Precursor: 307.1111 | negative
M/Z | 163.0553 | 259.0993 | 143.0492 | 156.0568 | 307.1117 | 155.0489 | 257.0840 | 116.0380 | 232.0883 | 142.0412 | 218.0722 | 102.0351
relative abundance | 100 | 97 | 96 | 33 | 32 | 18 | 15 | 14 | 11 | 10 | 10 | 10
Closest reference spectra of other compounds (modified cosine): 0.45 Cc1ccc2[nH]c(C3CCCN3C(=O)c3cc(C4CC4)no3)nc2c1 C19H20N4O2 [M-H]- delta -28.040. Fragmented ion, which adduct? [M-H]-. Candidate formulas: C16H13FN6 (-0.6 ppm), C14H22ClFO4 (-2.2 ppm), C10H17F5N2O3 (+7.9 ppm), C10H15F3N6O2 (-8.1 ppm), C15H20ClF3O (+9.4 ppm); 45 CHNOPSFCl formulas within 10 ppm. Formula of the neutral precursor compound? C16H13FN6. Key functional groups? aniline nitrogen, nitrile, benzene ring, aryl fluoride. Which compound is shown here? 3-({[4-fluoro-3-(5-methyl-1H-1,2,3,4-tetrazol-1-yl)phenyl]amino}methyl)benzonitrile. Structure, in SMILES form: Cc1nnnn1-c1cc(NCc2cccc(C#N)c2)ccc1F. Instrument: Bruker timsTOF Pro 2. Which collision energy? stepped 20/40/60 eV. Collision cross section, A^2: 174.9.
